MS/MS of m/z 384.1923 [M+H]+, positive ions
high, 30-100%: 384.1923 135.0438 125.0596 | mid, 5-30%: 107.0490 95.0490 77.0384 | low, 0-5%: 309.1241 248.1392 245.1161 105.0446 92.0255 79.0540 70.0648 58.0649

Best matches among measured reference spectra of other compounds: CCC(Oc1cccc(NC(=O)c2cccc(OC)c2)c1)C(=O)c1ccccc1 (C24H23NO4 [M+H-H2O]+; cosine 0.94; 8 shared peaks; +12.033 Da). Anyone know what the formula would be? C21H25N3O4. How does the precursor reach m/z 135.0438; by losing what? C13H19N3O2. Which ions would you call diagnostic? 135.0438 = methylenedioxybenzyl or methoxybenzoyl, 77.0384 = phenyl. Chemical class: Anilides. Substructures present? ester, amide, methoxy, tertiary amine, aniline nitrogen, benzene ring, piperazine. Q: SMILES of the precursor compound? COC(=O)c1ccc(N2CCN(C)CC2)c(NC(=O)c2cccc(OC)c2)c1. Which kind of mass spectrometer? Orbitrap ID-X. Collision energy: NCE 20/30/60 merged.
